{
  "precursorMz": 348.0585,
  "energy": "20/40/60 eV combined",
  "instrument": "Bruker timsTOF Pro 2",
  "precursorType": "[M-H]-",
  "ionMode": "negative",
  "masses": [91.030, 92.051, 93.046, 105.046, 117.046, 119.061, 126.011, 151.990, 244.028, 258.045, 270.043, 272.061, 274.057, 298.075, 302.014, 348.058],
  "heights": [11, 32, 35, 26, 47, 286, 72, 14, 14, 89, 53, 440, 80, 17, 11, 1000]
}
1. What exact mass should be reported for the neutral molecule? 349.0652
2. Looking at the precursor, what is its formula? C16H15ClN3O2S-
3. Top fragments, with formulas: 272.061 C14H11ClN3O-, 270.043 C14H9ClN3O-, 258.045 C13H9ClN3O-, 126.011 C6H5ClN-, 119.061 C7H7N2-, 117.046 C7H5N2-, 93.046 C5H5N2-, 92.051 C6H6N-
4. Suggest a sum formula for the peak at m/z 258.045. C13H9ClN3O-
5. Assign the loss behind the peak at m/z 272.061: C2H4OS
6. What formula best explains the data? C16H16ClN3O2S
7. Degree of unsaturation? 10
8. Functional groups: amide; benzene ring; pyridine; aryl chloride
9. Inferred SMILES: O=C(Nc1cccc(Cl)c1)c1ccc(N2CCS(=O)CC2)nc1
